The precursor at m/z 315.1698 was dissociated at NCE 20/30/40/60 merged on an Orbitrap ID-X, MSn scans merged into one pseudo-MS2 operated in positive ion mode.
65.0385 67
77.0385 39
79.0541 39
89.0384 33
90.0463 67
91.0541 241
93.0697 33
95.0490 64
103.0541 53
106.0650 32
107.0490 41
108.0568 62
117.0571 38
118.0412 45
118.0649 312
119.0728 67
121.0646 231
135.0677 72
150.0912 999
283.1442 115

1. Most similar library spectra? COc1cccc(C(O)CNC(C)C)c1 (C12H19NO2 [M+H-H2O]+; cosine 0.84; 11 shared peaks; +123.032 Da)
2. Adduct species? [M+H]+
3. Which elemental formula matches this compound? C18H22N2O3
4. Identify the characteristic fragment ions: 91.0541 = benzyl/tropylium
5. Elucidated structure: COc1ccccc1C(CNC(=O)Nc1cccc(C)c1)OC
